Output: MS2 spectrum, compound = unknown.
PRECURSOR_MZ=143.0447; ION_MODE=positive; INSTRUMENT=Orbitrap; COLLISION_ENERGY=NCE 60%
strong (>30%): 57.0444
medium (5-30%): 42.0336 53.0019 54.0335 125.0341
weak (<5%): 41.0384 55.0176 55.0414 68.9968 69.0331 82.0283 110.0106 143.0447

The [M+H]+ assignment implies a neutral mass of 143.0447 - 1.0073 = 142.0374 Da.
Filtering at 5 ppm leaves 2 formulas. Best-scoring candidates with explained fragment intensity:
C3H8F2N2S -1.4 ppm, 73%
C5H6N2O3 -2.9 ppm, 100%
m/z 125.0341 fits C5H5N2O2+ from C5H6N2O3 but has no sub-formula in C3H8F2N2S.
Result: C5H6N2O3 explains the most MS/MS signal at -2.9 ppm, RDBE 4.
Formulas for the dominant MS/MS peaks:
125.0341 C5H5N2O2+, loss of water (H2O)
82.0283 C4H4NO+, loss of CH3NO2
57.0444 C2H5N2+, loss of C3H2O3
Give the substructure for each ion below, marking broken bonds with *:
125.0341 *C(=O)c1c[nH]n(C)c1=O
ID: O=c1c(C(=O)O)c[nH]n1C  FORMULA: C5H6N2O3
